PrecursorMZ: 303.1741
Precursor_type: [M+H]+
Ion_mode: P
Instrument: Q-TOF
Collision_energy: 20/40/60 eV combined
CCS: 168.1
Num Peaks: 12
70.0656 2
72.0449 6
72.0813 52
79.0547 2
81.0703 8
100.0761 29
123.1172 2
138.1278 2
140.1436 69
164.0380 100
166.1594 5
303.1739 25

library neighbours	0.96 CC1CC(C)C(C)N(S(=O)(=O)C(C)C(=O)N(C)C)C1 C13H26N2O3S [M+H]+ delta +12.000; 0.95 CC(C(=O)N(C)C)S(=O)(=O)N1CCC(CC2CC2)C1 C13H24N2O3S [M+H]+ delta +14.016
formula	C14H26N2O3S
smiles	N1(S(=O)(=O)C(C)C(=O)N(C)C)CCCC2(CCCC2)C1
name	2-{7-azaspiro[4.5]decane-7-sulfonyl}-N,N-dimethylpropanamide
